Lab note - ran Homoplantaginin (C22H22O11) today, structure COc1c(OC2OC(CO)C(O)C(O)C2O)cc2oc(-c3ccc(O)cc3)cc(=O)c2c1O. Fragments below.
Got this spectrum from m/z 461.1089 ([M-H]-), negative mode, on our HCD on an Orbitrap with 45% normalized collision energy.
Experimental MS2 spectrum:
{283.023, 1.00} C15H7O6-
{297.039, 0.19} C16H9O6-
{284.031, 0.11} C15H8O6-
{285.039, 0.08} C15H9O6-
{298.047, 0.06} C16H10O6-
{269.044, 0.05} C15H9O5-
{255.029, 0.03} C14H7O5-
{299.055, 0.03} C16H11O6-
{461.108, 0.02} C22H21O11-
